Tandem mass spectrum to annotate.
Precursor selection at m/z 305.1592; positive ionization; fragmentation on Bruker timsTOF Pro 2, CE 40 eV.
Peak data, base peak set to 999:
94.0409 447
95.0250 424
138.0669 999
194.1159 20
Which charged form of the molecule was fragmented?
[M+H]+
What's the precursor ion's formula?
C13H20F3N4O+
Peak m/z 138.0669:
C6H8N3O+
Single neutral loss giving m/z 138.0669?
C7H12F3N
What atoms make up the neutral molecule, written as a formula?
C13H19F3N4O
Can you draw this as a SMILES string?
C(F)(F)(F)C1CCCC(NCCNC(=O)c2ccn[nH]2)C1
Identity:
N-(2-{[3-(trifluoromethyl)cyclohexyl]amino}ethyl)-1H-pyrazole-5-carboxamide
